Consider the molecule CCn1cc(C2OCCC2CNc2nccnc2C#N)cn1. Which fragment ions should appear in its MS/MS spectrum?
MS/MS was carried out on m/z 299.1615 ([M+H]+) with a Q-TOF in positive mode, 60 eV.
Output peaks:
	77.0141;15%
	79.0297;100%
	80.0501;15%
	81.0451;23%
	94.0659;24%
	104.0251;21%
	106.0405;65%
	107.0601;36%
	109.0778;14%
	119.0616;15%
	121.0774;39%
	133.0518;87%
Ion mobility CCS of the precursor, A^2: 168.2
